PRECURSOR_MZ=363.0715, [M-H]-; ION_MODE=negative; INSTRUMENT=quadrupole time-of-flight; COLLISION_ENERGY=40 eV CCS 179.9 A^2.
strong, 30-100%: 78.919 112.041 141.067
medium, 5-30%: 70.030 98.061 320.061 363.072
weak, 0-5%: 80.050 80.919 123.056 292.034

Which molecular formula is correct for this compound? C17H21BrN2O2. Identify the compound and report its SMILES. CC1(C)Cc2c(Br)cccc2C1NC(=O)C1CCC(=O)NC1. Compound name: N-(4-bromo-2,2-dimethyl-2,3-dihydro-1H-inden-1-yl)-6-oxopiperidine-3-carboxamide.
